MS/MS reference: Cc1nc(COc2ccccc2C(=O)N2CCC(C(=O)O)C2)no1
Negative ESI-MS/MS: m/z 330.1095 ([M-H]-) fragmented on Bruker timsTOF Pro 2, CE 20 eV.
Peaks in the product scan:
114.0558 (10%); 136.0409 (4%); 190.0873 (75%)
234.0769 (25%); 330.1091 (100%)
